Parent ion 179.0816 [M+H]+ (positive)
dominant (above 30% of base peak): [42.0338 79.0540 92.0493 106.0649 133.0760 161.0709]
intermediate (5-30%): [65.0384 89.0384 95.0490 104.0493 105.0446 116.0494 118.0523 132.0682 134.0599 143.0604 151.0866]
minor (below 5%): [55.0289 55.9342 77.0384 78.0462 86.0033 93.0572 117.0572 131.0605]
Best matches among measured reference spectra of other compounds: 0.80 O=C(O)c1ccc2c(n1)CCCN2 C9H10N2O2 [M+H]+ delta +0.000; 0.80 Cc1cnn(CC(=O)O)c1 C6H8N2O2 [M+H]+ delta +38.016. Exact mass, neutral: 178.0742. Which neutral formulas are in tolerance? C9H10N2O2 (+0.5 ppm). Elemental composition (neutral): C9H10N2O2. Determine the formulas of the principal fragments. 161.0709 C9H9N2O+, 133.0760 C8H9N2+, 106.0649 C7H8N+. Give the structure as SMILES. Nc1ncc2c(c1C(=O)O)CCC2. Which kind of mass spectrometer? Orbitrap ID-X. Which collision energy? NCE 60%.
